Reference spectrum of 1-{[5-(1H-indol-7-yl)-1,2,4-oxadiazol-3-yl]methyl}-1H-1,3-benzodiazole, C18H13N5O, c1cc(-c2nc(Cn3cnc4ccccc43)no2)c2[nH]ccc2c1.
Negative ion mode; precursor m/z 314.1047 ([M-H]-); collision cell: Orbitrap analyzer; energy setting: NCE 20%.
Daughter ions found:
#ProductMz,Abundance
117.0452,0.13
141.0451,0.06
157.0402,0.07
183.0430,0.06
271.0984,0.08
314.1045,1.00
